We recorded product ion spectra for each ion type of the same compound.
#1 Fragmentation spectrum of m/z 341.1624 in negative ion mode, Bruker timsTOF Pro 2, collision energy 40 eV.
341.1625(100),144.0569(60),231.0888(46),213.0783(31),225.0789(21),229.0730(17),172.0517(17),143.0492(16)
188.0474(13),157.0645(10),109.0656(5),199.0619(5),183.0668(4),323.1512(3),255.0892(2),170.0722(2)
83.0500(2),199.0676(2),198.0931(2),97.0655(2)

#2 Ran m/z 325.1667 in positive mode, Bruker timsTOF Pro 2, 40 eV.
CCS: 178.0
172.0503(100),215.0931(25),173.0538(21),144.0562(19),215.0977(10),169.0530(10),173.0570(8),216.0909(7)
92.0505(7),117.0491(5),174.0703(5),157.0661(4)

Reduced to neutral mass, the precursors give 342.1697 from 341.1624 as [M-H]-; 342.1700 from 325.1667 as [M+H-H2O]+.
Elemental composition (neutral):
C18H22N4O3
Fragment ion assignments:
from the [M+H-H2O]+ precursor, 215.0931 C11H11N4O+; 172.0503 C9H6N3O+; 144.0562 C8H6N3+; 92.0505 C6H6N+
Annotated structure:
O=C(c1ccc(-c2ncn[nH]2)cc1)N1CCOCC1C1CCCC1O
Which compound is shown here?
2-{4-[4-(1H-1,2,4-triazol-5-yl)benzoyl]morpholin-3-yl}cyclopentan-1-ol
